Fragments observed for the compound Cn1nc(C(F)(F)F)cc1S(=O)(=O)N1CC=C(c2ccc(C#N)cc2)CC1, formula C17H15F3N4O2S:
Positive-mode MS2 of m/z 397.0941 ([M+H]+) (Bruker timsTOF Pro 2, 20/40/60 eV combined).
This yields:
{"masses": [242.0214, 397.0951, 150.0405, 131.0421, 81.0450, 222.0149, 215.0099, 151.0479],
 "heights": [1.00, 0.89, 0.28, 0.22, 0.21, 0.17, 0.10, 0.09]}
Ion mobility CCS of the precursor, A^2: 194.8
